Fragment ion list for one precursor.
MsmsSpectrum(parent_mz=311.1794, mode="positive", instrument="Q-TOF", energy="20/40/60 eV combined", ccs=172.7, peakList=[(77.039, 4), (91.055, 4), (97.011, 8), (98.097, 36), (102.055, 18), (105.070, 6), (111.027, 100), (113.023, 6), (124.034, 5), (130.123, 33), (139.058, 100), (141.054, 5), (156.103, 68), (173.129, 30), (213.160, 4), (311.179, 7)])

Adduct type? [M+H]+. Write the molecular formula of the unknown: C16H26N2O2S. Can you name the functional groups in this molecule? methoxy, urea, thiophene. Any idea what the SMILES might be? CCC(NC(=O)N1CCCC(OC)CC1)c1csc(C)c1. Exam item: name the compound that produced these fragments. 4-methoxy-N-[1-(5-methylthiophen-3-yl)propyl]azepane-1-carboxamide.
